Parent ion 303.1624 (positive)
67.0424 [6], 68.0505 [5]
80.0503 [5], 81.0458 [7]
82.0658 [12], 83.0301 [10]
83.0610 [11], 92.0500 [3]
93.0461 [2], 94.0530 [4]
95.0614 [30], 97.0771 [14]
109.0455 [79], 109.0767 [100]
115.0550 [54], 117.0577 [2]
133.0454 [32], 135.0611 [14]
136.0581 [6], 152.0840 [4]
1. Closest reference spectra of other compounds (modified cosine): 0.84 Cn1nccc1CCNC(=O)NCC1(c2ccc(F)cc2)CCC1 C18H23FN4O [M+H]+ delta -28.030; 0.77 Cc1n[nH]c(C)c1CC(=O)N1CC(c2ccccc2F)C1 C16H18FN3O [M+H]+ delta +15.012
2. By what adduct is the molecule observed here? [M+H]+
3. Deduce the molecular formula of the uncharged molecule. C16H19FN4O
4. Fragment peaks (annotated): 136.0581 C8H7FN+, 135.0611 C9H8F+, 133.0454 C9H6F+, 109.0455 C7H6F+, 97.0771 C5H9N2+, 83.0610 C4H7N2+, 68.0505 C4H6N+, 67.0424 C4H5N+
5. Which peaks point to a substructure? 109.0455 = fluorobenzyl
6. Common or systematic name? 3-[(1R,2S)-2-(3-fluorophenyl)cyclopropyl]-1-[2-(1-methyl-1H-pyrazol-5-yl)ethyl]urea
7. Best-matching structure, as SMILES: Cn1nccc1CCNC(=O)NC1CC1c1cccc(F)c1
8. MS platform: Bruker timsTOF Pro 2
9. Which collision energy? 60 eV
10. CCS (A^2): 171.2
